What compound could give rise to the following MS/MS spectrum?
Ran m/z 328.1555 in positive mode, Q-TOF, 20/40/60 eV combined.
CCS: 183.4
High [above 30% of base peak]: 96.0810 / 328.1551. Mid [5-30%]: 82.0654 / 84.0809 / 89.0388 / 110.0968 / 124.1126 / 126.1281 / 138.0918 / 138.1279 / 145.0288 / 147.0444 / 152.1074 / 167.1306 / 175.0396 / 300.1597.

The [M+H]+ assignment implies a neutral mass of 328.1555 - 1.0073 = 327.1482 Da.
10 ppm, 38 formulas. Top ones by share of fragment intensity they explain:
C19H21NO4 +3.6 ppm, 100%
C14H22ClN5O2 +6.2 ppm, 95%
C13H22N5O3P +6.7 ppm, 100%
C12H18FN7O3 +8.3 ppm, 95%
Tied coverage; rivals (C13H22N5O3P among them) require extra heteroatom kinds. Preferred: C19H21NO4, +3.6 ppm, RDBE 10.
Major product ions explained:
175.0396 C10H7O3+, loss of C9H15NO
167.1306 C10H17NO+, loss of C9H5O3
145.0288 C9H5O2+, loss of C10H17NO2
138.0918 C8H12NO+, loss of C11H10O3
126.1281 C8H16N+, loss of C11H6O4
110.0968 C7H12N+, loss of C12H10O4
96.0810 C6H10N+, loss of C13H12O4
These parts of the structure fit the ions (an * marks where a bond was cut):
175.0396 *COc1ccc2ccc(=O)oc2c1
167.1306 *CC(=O)N1CCCC(C2CC2)C1
145.0288 *c1ccc2ccc(=O)oc2c1
126.1281 *N1CCCC(C2CC2)C1
Formula C19H21NO4 - structure O=C(COc1ccc2ccc(=O)oc2c1)N1CCCC(C2CC2)C1.
